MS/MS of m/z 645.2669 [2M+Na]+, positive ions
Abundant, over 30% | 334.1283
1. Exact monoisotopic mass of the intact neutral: 311.1382
2. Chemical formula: C16H17N5O2
3. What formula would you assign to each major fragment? 334.1283 C16H17N5NaO2+
4. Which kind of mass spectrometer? Bruker timsTOF Pro 2
5. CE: 60 eV
6. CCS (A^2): 270.1
